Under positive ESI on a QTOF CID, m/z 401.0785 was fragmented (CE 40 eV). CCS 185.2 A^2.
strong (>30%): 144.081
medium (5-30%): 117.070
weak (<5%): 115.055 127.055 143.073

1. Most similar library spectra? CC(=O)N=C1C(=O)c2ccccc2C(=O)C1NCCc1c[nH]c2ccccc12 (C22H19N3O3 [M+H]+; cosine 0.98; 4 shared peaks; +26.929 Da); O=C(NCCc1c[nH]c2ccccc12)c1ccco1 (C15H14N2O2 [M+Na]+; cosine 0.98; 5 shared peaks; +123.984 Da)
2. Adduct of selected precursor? [M+H]+
3. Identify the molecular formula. C17H15F3N2O4S
4. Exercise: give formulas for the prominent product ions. 143.073 C10H9N+
5. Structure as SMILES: O=S(=O)(NCCc1cccc2[nH]ccc12)c1c(O)cccc1OC(F)(F)F
6. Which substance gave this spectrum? 2-hydroxy-N-[2-(1H-indol-4-yl)ethyl]-6-(trifluoromethoxy)benzene-1-sulfonamide
